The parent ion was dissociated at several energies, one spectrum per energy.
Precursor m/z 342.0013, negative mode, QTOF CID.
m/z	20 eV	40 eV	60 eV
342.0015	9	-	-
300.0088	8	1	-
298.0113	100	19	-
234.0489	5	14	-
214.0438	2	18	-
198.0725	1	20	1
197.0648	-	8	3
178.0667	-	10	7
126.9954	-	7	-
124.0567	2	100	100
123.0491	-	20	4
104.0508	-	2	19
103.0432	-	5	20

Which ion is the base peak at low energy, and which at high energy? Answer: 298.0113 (C13H10ClFNO2S-) and 124.0567 (C7H7FN-), respectively.
{"adduct": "[M-H]-", "fragments": "298.0113 C13H10ClFNO2S-, 124.0567 C7H7FN-, 123.0491 C7H6FN-, 104.0508 C7H6N-, 103.0432 C7H5N-", "formula": "C14H11ClFNO4S", "smiles": "Cc1ccc(NS(=O)(=O)c2ccc(C(=O)O)cc2Cl)c(F)c1", "name": "3-chloro-4-[(2-fluoro-4-methylphenyl)sulfamoyl]benzoic acid"}
